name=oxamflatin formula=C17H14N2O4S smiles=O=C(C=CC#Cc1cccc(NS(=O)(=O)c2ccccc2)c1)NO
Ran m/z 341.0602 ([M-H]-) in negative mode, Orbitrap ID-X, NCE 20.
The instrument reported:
- Intense, 30-100%: 341.058 [C17H13N2O4S-]
- Moderate, 5-30%: 141.001 [C6H5O2S-]; 323.048 [C17H11N2O3S-]
- Faint, 0-5%: 269.050
